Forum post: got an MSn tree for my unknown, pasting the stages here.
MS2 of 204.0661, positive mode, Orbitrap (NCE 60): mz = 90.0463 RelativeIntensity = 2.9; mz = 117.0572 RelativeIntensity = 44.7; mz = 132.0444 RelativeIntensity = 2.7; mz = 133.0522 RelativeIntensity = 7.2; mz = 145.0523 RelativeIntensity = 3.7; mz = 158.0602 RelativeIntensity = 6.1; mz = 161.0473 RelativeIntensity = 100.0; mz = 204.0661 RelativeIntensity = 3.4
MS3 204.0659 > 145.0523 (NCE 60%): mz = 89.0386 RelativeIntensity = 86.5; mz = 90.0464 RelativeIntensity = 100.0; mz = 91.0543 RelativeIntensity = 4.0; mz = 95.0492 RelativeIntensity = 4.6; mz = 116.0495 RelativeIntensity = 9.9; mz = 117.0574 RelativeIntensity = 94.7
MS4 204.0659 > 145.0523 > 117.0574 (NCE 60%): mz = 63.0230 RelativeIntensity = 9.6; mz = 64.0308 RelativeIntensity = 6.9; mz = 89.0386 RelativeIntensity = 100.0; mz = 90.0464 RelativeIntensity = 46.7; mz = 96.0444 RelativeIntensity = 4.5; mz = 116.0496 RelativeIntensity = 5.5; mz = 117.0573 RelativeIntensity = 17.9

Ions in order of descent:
C11H10NO3+ -(C2H3O2)-> C9H7NO+ -(CO)-> C8H7N+
What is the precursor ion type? [M+H]+. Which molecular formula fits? C11H9NO3. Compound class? Organoheterocyclic compounds > Quinolines and derivatives > Quinoline carboxylic acids. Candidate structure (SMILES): c1(OC)ccc2nccc(C(=O)O)c2c1. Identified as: Quininic acid.
